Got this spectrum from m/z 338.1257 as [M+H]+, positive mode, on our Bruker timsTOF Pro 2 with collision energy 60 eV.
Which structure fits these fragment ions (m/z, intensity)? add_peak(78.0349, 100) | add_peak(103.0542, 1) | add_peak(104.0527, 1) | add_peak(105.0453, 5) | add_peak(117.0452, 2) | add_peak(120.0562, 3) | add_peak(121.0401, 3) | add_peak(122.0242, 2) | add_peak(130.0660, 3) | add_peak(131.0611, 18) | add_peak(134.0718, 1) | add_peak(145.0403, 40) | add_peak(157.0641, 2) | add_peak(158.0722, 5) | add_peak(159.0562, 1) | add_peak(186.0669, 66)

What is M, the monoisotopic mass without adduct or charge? 337.1175. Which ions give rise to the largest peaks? 186.0669 C10H8N3O+, 158.0722 C9H8N3+, 145.0403 C8H5N2O+, 105.0453 C6H5N2+, 78.0349 C5H4N+. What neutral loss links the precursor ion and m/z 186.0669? C7H8N2O2. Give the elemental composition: C17H15N5O3. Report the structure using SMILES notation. COC(=O)c1cnccc1NC(=O)c1cnn(-c2ccccn2)c1C.
